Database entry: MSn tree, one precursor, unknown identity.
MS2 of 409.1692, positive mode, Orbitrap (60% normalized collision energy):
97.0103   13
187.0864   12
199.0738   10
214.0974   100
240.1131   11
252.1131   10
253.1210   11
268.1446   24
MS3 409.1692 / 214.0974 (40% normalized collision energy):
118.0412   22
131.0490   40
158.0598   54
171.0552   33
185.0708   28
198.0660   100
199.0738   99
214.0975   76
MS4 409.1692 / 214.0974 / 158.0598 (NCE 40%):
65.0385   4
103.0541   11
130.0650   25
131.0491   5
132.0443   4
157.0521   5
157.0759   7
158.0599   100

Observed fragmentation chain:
C22H25N4O2S+, minus C10H13NOS gives C12H12N3O+, minus C2H4N2 gives C10H8NO+
1. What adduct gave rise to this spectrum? [M+H]+
2. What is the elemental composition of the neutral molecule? C22H24N4O2S
3. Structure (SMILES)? COc1ccccc1-c1ccc(N2CCC(NC(=O)Cc3ccsc3)CC2)nn1
